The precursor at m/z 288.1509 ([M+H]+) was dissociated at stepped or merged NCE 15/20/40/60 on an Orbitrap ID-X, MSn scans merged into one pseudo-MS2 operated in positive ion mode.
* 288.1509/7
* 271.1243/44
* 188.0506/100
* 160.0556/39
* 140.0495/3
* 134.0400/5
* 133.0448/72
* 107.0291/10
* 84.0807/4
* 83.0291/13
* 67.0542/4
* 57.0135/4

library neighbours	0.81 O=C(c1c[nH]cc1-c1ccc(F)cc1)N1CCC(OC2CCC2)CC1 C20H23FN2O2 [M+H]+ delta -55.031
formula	C16H18FN3O
neutral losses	H3N (ammonia) to 271.1243
smiles	NC(CNC(=O)c1c[nH]cc1-c1ccc(F)cc1)C1CC1
